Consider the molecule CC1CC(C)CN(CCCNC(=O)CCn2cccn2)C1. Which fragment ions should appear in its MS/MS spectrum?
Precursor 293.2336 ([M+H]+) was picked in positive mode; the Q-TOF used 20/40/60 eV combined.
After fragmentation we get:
tall (30-100%):
112.077, 225.197, 293.234
medium (5-30%):
84.045
short (0-5%):
114.128, 123.056, 126.128, 154.160
Ion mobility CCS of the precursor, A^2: 166.4
